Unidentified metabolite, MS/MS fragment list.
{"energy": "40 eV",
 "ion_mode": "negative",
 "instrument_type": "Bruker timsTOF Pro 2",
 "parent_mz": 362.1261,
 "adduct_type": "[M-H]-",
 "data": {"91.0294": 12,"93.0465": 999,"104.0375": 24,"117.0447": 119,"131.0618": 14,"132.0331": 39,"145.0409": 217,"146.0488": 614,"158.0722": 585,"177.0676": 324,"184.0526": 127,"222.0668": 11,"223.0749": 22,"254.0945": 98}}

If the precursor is [M-H]-, then M = 362.1261 + 1.0073 = 363.1334 Da.
Candidates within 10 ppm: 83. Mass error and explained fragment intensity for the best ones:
C19H17N5O3 +0.7 ppm, 100%
C16H18FN5O4 -2.5 ppm, 100%
C14H18ClN9O +3.0 ppm, 100%
C13H18N9O2P +3.5 ppm, 100%
C17H22N3O4P -3.9 ppm, 100%
Rather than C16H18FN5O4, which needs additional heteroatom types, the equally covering C19H17N5O3 is selected (+0.7 ppm, RDBE 14).
Working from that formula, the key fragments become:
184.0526 C10H6N3O-, loss of C9H10N2O2
177.0676 C9H9N2O2-, loss of C10H7N3O
158.0722 C9H8N3-, loss of C10H8N2O3
145.0409 C8H5N2O-, loss of C11H11N3O2
117.0447 C7H5N2-, loss of C12H11N3O3
93.0465 C5H5N2-, loss of C14H11N3O3
Putative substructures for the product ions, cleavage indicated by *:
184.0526 *C(=O)c1cnn(-c2ccccn2)c1C
177.0676 *Nc1ccc2oc(COC)nc2c1
158.0722 *c1cnn(-c2ccccn2)c1C
145.0409 *Cc1nc2cc(N*)ccc2o1
Everything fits N-[2-(methoxymethyl)-1,3-benzoxazol-5-yl]-5-methyl-1-(pyridin-2-yl)-1H-pyrazole-4-carboxamide, C19H17N5O3, SMILES COCc1nc2cc(NC(=O)c3cnn(-c4ccccn4)c3C)ccc2o1.
